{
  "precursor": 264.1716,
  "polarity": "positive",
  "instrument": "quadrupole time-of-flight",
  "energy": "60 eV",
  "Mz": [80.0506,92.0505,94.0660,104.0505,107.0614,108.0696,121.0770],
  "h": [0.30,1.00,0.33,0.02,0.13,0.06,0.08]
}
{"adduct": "[M+H]+", "formula": "C14H21N3O2", "fragments": "121.0770 C7H9N2+, 108.0696 C6H8N2+, 107.0614 C6H7N2+, 94.0660 C6H8N+, 92.0505 C6H6N+, 80.0506 C5H6N+", "groups": "methoxy, urea, pyridine", "smiles": "COCC1CCC1NC(=O)N(C)Cc1cccnc1"}
